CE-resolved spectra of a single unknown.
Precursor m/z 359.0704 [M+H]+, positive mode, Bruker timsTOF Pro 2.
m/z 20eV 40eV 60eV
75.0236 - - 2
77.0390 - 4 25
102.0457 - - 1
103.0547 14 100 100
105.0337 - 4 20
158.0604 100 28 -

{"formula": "C17H14N2O5S", "smiles": "NS(=O)(=O)c1ccc(C(=O)OCc2ncc(-c3ccccc3)o2)cc1", "name": "(5-phenyl-1,3-oxazol-2-yl)methyl 4-sulfamoylbenzoate"}
